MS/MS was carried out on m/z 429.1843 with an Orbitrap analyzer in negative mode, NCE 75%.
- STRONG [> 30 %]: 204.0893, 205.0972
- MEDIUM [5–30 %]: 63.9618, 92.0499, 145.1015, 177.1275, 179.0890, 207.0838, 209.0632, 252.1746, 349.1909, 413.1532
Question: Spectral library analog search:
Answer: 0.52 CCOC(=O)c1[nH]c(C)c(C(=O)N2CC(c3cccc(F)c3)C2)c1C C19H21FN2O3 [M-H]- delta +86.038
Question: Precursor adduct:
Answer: [M-H]-
Question: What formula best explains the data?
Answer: C23H30N2O4S
Question: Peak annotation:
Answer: 413.1532 C22H25N2O4S-, 209.0632 C11H13O2S-, 207.0838 C12H15OS-, 205.0972 C11H13N2O2-, 204.0893 C11H12N2O2-, 145.1015 C11H13-, 92.0499 C6H6N-, 63.9618 O2S-
Question: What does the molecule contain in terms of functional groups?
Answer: amide, aniline nitrogen, sulfonamide, benzene ring, morpholine
Question: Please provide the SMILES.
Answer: Cc1cc(C(C)(C)C)cc(S(=O)(=O)Nc2ccc(C(=O)N3CCOCC3)cc2)c1C
